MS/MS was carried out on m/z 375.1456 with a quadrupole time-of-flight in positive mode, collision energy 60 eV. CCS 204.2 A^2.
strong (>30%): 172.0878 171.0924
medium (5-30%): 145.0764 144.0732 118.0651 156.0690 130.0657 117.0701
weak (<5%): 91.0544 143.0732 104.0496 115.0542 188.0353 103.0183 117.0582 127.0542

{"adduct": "[M+H]+", "precursor_ion": "C21H19N4O3+", "fragments": "172.0878 C10H10N3+, 171.0924 C11H11N2+, 156.0690 C10H8N2+, 145.0764 C9H9N2+, 118.0651 C8H8N+", "formula": "C21H18N4O3", "smiles": "c1(C(C)NC(=O)c2ccc3c(c2)C(=O)N(C)C3=O)ccc(-n2ccnc2)cc1"}
